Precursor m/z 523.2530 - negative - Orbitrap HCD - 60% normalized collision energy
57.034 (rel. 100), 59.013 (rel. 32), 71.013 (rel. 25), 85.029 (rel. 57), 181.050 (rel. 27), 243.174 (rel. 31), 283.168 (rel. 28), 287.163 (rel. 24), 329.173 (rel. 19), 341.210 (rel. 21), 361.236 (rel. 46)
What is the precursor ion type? [M+HCOO]-. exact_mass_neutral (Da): 478.2567. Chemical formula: C26H38O8. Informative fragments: 59.013 = acetate or sugar cross-ring ion. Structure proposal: C1(=O)C(C)(C(=O)OC)OC(=O)C2C1(C)C(=C)CC1C(C)(CCC(=O)O)C(C(C)(C)O)CCC21C.
